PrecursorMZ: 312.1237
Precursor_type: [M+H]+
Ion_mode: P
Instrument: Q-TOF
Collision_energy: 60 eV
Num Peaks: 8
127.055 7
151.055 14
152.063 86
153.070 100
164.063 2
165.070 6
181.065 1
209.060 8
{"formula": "C18H17NO4", "groups": "ester, amide, methoxy, benzene ring, furan", "smiles": "COC(=O)CCNC(=O)c1oc2c(ccc3ccccc32)c1C"}
